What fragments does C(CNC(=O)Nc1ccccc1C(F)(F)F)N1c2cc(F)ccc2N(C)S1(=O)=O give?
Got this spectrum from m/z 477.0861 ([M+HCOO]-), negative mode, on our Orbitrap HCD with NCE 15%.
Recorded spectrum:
160.0372 211
201.0131 999
431.0804 182 C17H15F4N4O3S-
